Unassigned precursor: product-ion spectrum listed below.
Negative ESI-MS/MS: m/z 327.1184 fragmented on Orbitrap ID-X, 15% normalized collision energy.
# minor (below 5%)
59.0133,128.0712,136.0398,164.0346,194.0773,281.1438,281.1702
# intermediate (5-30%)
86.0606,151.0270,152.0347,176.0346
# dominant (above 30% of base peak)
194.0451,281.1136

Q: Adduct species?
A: [M+HCOO]-
Q: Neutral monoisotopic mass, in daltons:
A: 282.1216
Q: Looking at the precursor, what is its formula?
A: C14H19N2O7-
Q: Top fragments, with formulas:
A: 281.1136 C13H17N2O5-, 194.0451 C9H8NO4-, 176.0346 C9H6NO3-, 152.0347 C7H6NO3-, 151.0270 C7H5NO3-, 128.0712 C6H10NO2-, 86.0606 C4H8NO-
Q: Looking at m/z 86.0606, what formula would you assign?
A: C4H8NO-
Q: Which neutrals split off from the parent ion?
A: CH2O2 (formic acid from the adduct) to 281.1136
Q: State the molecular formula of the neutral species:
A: C13H18N2O5
Q: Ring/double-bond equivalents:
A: 6
Q: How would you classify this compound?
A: Benzenoids / Benzene and substituted derivatives
Q: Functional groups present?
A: amide, alcohol, nitro, benzene ring
Q: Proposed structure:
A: CC(C)C(=O)NC(CO)C(O)c1ccc([N+](=O)[O-])cc1
Q: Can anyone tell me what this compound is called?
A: Corynecin III
